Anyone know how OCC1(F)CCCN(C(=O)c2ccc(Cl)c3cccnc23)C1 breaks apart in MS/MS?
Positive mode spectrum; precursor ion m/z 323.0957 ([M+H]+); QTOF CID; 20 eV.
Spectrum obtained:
Dominant, 30-100%: 190.006 323.096
Intermediate, 5-30%: 96.081 273.079 303.090
Minor, 0-5%: 285.080
